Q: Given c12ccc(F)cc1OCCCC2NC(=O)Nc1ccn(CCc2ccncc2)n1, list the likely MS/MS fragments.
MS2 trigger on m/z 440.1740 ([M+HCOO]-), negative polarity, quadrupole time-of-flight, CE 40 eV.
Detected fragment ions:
strong (>30%): 111.0253 [C6H4FO-] 108.0205 [C4H2N3O-] 82.0409 [C3H4N3-]
medium (5-30%): 289.1076
weak (<5%): 290.1157 206.0616
CCS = 213.0
